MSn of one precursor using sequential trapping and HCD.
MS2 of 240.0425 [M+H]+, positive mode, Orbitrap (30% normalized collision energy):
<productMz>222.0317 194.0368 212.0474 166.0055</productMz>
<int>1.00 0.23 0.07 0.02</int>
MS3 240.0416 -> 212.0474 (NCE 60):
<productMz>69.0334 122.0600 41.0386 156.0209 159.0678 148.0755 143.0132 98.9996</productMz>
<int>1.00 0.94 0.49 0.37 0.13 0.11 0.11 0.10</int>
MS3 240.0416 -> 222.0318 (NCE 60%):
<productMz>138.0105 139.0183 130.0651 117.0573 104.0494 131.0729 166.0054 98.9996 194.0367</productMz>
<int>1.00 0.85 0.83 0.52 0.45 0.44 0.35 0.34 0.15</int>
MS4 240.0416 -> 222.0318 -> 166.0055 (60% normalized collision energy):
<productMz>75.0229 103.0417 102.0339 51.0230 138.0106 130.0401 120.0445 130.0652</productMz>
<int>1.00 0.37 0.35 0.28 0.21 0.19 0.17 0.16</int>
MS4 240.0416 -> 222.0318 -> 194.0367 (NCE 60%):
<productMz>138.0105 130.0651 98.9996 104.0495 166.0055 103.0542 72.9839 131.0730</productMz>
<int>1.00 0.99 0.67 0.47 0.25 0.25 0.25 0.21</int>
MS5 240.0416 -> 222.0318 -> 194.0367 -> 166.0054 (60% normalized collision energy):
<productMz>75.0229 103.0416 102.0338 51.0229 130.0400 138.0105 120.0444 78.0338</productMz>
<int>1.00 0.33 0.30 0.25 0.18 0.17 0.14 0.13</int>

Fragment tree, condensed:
C11H11ClNO3+ -(CO)-> C10H11ClNO2+
C11H11ClNO3+ -(H2O)-> C11H9ClNO2+ -(C3H4O)-> C8H5ClNO+
C11H11ClNO3+ -(H2O)-> C11H9ClNO2+ -(CO)-> C10H9ClNO+ -(C2H4)-> C8H5ClNO+
Identify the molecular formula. C11H10ClNO3. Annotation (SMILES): O=C(O)c1cc(N2CCCC2=O)ccc1Cl. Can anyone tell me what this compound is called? 2-CHLORO-5-(2-OXOPYRROLIDIN-1-YL)BENZOIC ACID.
